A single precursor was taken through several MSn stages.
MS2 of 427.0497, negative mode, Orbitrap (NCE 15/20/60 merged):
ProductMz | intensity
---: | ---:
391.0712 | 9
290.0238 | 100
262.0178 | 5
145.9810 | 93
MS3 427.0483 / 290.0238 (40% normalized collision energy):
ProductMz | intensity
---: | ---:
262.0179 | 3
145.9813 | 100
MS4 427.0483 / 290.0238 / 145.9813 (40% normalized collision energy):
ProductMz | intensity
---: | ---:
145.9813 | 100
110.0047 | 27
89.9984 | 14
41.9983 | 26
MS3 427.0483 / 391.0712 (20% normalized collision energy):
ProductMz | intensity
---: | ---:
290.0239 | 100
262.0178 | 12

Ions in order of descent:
C16H14Cl2FN6O3-, minus ClH gives C16H13ClFN6O3-
- What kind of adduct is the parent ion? [M+Cl]-
- Which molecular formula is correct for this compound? C16H14ClFN6O3
- Propose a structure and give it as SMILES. NC(CC(=O)O)Cn1nnc(-c2ccc(Oc3ncc(Cl)cc3F)cc2)n1
